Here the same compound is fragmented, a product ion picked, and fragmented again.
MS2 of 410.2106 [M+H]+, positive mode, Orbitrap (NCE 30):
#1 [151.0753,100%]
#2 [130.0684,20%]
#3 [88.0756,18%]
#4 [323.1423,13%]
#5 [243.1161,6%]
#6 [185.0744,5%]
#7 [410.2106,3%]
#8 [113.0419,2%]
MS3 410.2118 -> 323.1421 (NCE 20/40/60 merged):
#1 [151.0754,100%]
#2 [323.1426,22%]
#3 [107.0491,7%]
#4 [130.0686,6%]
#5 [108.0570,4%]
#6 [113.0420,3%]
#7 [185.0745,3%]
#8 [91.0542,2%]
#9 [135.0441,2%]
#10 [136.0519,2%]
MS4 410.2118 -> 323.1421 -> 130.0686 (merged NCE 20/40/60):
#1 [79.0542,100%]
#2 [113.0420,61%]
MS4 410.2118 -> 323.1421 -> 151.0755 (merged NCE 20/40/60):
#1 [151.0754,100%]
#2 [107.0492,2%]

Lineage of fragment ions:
C20H32N3O4S+ -(C4H9NO)-> C16H23N2O3S+ -(C10H11NO3)-> C6H12NS+
C20H32N3O4S+ -(C4H9NO)-> C16H23N2O3S+ -(C7H12N2OS)-> C9H11O2+
Which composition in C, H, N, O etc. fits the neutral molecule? C20H31N3O4S
Canonical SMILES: COc1ccc(CNC(=O)NCC2(N3CCOCC3)CCSCC2)cc1OC
